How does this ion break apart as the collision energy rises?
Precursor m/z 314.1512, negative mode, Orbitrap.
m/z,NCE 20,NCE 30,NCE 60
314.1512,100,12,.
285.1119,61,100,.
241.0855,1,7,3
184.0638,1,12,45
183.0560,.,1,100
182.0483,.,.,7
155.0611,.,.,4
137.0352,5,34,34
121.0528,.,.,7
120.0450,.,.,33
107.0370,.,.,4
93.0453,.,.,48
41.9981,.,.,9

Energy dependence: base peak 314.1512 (C17H20N3O3-) at low CE -> 183.0560 (C11H7N2O-) at high CE.
What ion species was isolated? [M-H]-. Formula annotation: C17H21N3O3. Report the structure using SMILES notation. CCOc1ccc(Nc2ncccc2C(=O)NCC(C)O)cc1.
